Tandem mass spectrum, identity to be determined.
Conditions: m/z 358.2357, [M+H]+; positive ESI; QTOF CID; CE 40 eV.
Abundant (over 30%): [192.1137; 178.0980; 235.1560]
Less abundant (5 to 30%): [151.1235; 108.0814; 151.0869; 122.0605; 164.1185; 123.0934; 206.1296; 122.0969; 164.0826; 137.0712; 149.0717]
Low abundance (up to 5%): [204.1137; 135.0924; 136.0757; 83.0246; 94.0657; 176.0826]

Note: [M+H]+ assumed; M = 358.2357 - 1.0073 = 357.2284 Da.
Q: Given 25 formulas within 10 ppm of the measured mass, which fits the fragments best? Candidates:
C15H28FN7O2 -1.2 ppm, 98%
C18H27N7O +2.0 ppm, 100%
C16H32N5O2P -2.6 ppm, 98%
C15H31N7OS -7.4 ppm, 98%
The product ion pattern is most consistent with C18H27N7O (mass error +2.0 ppm, RDBE 9).
Given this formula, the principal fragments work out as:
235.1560 C12H19N4O+, loss of C6H9N3
192.1137 C10H14N3O+, loss of C8H14N4
178.0980 C9H12N3O+, loss of C9H16N4
151.1235 C9H15N2+, loss of C9H13N5O
151.0869 C8H11N2O+, loss of C10H17N5
122.0605 C7H8NO+, loss of C11H20N6
108.0814 C7H10N+, loss of C11H18N6O
Note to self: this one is Cc1noc(C23CCN(C)CC2CN(Cc2nnc(C)n2C2CC2)C3)n1, C18H27N7O.
